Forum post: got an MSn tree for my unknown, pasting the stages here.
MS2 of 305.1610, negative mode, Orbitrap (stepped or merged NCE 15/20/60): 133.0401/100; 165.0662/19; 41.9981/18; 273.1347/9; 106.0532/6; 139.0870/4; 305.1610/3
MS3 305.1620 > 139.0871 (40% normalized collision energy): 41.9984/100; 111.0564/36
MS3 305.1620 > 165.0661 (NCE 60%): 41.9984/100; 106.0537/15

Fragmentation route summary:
C15H21N4O3- -(C8H10N2O2)-> C7H11N2O-
C15H21N4O3- -(C7H12N2O)-> C8H9N2O2-
- By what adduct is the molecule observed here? [M-H]-
- Based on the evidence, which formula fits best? C15H22N4O3
- SMILES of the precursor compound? CNC1(CNC(=O)Nc2cccc(NC(=O)OC)c2)CCC1
